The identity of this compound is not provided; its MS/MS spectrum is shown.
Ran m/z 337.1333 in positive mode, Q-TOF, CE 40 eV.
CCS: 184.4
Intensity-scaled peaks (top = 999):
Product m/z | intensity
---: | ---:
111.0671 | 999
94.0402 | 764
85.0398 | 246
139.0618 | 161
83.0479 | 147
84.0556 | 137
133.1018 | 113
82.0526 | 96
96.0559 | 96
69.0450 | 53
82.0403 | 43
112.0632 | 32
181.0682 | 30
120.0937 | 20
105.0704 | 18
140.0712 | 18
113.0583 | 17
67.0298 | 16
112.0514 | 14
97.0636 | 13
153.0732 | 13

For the [M+H]+ case the neutral comes to 337.1333 - 1.0073 = 336.1260 Da.
Taking C15H20N4O3S from the 64 candidates at 10 ppm (+1.2 ppm error, RDBE 8).
Assigned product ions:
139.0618 C5H7N4O+, loss of C10H14O2S
133.1018 C10H13+, loss of C5H8N4O3S
111.0671 C4H7N4+, loss of C11H14O3S
96.0559 C4H6N3+, loss of C11H15NO3S
94.0402 C4H4N3+, loss of C11H17NO3S
84.0556 C3H6N3+, loss of C12H15NO3S
82.0526 C4H6N2+, loss of C11H15N2O3S
82.0403 C3H4N3+, loss of C12H17NO3S
69.0450 C3H5N2+, loss of C12H16N2O3S
Hence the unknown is Cc1cc(C)c(C)c(S(=O)(=O)Nc2cnn(CC(N)=O)c2)c1C, corresponding to C15H20N4O3S.
